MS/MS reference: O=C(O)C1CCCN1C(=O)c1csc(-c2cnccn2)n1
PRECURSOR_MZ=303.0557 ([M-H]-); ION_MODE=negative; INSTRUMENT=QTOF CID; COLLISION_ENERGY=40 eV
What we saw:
peak 84.977 3, peak 149.005 7, peak 154.033 100, peak 179.027 7, peak 231.071 14, peak 257.015 2, peak 259.058 3, peak 259.066 12
